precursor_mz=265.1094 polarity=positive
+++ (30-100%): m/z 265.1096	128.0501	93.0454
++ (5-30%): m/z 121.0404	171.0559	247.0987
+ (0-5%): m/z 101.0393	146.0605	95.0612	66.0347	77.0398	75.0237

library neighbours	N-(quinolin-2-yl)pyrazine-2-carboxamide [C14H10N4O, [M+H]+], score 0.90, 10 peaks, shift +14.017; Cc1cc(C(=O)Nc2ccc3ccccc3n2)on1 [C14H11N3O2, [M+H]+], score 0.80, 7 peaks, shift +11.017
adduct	[M+H]+
candidate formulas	C15H12N4O (+3.8 ppm), C15H20S2 (+5.6 ppm), C12H22ClO2P (-9.4 ppm); 23 CHNOPSFCl formulas within 10 ppm
formula	C15H12N4O
fragments	128.0501 C9H6N+; 121.0404 C6H5N2O+; 93.0454 C5H5N2+
smiles	Cc1cnc(C(=O)Nc2ccc3ccccc3n2)cn1
instrument	Bruker timsTOF Pro 2
collision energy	stepped 20/40/60 eV
